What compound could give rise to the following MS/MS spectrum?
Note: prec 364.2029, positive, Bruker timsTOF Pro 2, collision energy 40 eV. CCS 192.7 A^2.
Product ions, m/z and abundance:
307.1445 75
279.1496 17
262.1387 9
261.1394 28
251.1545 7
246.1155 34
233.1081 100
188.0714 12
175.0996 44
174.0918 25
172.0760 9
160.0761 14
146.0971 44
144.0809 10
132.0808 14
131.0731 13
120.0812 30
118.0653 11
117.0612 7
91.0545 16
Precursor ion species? [M+H]+
Predicted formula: C22H25N3O2
Identify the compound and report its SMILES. Cc1ccc(N2CCC(Nc3cc(C(=O)NC4CC4)ccc3C)C2=O)cc1
